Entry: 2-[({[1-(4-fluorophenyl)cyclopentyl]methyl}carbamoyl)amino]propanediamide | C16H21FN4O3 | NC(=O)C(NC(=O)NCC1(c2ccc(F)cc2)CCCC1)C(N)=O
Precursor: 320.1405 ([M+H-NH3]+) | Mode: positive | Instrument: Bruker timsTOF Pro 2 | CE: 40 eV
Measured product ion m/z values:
'73.0398' '48' [C2H5N2O+]
'79.0534' '2' [C6H7+]
'81.0695' '4' [C6H9+]
'83.0294' '5'
'109.0450' '100' [C7H6F+]
'123.0254' '5'
'127.0132' '2' [C4H3N2O3+]
'135.0640' '2'
Ion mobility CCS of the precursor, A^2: 170.2
